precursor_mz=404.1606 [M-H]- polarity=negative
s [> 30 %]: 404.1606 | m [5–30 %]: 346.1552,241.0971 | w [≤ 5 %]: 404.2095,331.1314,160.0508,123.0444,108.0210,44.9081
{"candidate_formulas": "C15H33ClFN3O2S2 (-2.0 ppm), C23H23N3O4 (-2.4 ppm), C13H27ClF3N7S (-2.6 ppm), C19H19N9O2 (+4.2 ppm), C18H26F3N3O2S (-4.7 ppm); 59 CHNOPSFCl formulas within 5 ppm", "formula": "C23H23N3O4", "name": "N-[3-cyano-1-(4-methoxyphenyl)-4,5-dimethyl-1H-pyrrol-2-yl]-2-(4-methoxyphenoxy)acetamide", "smiles": "COc1ccc(OCC(=O)Nc2c(C#N)c(C)c(C)n2-c2ccc(OC)cc2)cc1", "instrument": "Orbitrap ID-X", "collision_energy": "NCE 20%"}
